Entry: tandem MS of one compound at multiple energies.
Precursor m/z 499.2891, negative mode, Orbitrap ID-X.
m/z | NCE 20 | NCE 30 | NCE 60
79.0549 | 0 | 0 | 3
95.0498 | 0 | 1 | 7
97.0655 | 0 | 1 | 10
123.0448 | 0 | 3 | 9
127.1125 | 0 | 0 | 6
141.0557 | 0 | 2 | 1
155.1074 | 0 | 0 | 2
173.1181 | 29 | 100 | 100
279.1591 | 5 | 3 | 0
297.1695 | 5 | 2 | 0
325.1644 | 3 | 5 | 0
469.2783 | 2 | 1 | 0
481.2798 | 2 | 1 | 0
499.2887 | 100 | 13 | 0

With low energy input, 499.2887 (C26H43O9-) is the prominent product ion; with high energy input, 173.1181 (C9H17O3-) is.
Adduct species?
[M-H]-
Give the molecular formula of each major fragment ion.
173.1181 C9H17O3-; 97.0655 C6H9O-
Identify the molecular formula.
C26H44O9
Structure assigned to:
Mupirocin
Please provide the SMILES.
CC(=CC(=O)OCCCCCCCCC(=O)O)CC1OCC(CC2OC2C(C)C(C)O)C(O)C1O
